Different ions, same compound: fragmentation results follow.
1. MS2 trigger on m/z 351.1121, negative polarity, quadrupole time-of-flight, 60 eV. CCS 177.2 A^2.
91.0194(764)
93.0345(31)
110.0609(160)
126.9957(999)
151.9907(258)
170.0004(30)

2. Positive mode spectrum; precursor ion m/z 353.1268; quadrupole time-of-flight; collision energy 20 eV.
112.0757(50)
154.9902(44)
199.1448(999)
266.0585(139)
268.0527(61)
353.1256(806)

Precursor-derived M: 352.1194 from 351.1121 as [M-H]-; 352.1195 from 353.1268 as [M+H]+.
1. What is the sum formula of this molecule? C17H21ClN2O4
2. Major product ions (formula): from the [M+H]+ precursor, 266.0585 C13H13ClNO3+, 199.1448 C10H19N2O2+, 154.9902 C7H4ClO2+, 112.0757 C6H10NO+
3. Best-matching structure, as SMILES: O=C(c1c(O)cccc1Cl)N1CCCC(C(=O)N2CCOCC2)C1
4. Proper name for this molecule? 3-chloro-2-[3-(morpholine-4-carbonyl)piperidine-1-carbonyl]phenol
